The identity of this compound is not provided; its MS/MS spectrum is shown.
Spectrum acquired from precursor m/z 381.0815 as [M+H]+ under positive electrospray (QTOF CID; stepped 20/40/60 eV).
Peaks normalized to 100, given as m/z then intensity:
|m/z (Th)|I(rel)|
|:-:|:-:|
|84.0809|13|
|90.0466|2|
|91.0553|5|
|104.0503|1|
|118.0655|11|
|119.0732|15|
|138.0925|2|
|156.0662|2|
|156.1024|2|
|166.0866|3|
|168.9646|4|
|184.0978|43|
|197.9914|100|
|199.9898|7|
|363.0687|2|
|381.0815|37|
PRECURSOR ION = C17H22BrN2O3+
FORMULA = C17H21BrN2O3
SMILES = Cc1cc(N2CC(C(=O)N3CCC(C)(O)C3)CC2=O)ccc1Br
